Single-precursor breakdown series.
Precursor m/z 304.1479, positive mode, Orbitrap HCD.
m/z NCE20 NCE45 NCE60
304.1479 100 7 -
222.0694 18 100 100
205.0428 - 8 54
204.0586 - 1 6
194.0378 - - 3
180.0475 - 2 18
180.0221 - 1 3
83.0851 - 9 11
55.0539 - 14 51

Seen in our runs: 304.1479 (C16H22N3OS+) tops the low-energy scan, 222.0694 (C10H12N3OS+) tops the high-energy scan.
ADDUCT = [M+H]+
FRAGMENTS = 222.0694 C10H12N3OS+; 205.0428 C10H9N2OS+; 83.0851 C6H11+; 55.0539 C4H7+
FORMULA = C16H21N3OS
SMILES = O=c1[nH]c(NC2CCCCC2)nc2sc3c(c12)CCCC3
